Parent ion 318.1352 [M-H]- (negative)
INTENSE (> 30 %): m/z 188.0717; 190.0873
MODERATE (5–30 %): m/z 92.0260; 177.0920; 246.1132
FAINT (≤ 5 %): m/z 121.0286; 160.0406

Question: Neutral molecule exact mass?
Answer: 319.1420
Question: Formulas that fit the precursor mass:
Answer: C10H21N7O3S (-0.6 ppm), C8H23FN5O5P (+1.2 ppm), C17H21NO5 (+1.6 ppm), C18H17N5O (-2.6 ppm), C9H24Cl2FN7 (-9.2 ppm); 37 CHNOPSFCl formulas within 10 ppm
Question: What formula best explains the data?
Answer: C17H21NO5
Question: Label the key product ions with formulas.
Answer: 246.1132 C14H16NO3-; 190.0873 C11H12NO2-; 188.0717 C11H10NO2-; 177.0920 C11H13O2-; 92.0260 C6H4O-
Question: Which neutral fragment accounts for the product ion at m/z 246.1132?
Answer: C3H4O2
Question: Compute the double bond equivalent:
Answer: 8
Question: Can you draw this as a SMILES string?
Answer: O=C(O)C1CCCN1C(=O)c1cccc(OCC2CCCO2)c1
Question: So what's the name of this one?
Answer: 1-{3-[(oxolan-2-yl)methoxy]benzoyl}pyrrolidine-2-carboxylic acid
Question: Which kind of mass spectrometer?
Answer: Bruker timsTOF Pro 2
Question: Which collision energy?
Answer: 40 eV
Question: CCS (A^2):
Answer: 175.0
